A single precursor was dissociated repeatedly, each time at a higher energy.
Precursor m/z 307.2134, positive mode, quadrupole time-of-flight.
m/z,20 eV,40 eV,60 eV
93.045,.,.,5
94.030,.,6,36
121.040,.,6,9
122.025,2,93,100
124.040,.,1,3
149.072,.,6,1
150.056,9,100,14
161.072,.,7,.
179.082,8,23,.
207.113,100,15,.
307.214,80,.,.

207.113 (C11H15N2O2+) is most intense at low collision energy but is overtaken by 122.025 (C6H4NO2+) at high collision energy.
{"adduct": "[M+H]+", "fragments": "207.113 C11H15N2O2+, 179.082 C9H11N2O2+, 150.056 C8H8NO2+, 122.025 C6H4NO2+, 94.030 C5H4NO+", "formula": "C16H26N4O2", "smiles": "CCOc1ncccc1C(=O)NCC(C)N1CCN(C)CC1", "name": "2-ethoxy-N-[2-(4-methylpiperazin-1-yl)propyl]pyridine-3-carboxamide"}
